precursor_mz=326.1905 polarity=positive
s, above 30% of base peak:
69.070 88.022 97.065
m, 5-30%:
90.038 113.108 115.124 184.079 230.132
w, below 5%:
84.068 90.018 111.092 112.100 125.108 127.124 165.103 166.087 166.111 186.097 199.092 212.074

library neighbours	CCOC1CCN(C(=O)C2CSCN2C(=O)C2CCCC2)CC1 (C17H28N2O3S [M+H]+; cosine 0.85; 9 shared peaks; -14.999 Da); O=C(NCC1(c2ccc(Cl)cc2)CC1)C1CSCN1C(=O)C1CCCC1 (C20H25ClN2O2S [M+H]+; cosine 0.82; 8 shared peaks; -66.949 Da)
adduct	[M+H]+
neutral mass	325.1824
candidate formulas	C13H28FN3O3S (-1.0 ppm), C16H27N3O2S (+2.5 ppm), C13H29Cl2N5 (+9.9 ppm); 26 CHNOPSFCl formulas within 10 ppm
formula	C16H27N3O2S
smiles	CCN1CCN(C(=O)C2CSCN2C(=O)C2CCCC2)CC1
instrument	Bruker timsTOF Pro 2
collision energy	40 eV
ccs	174.3
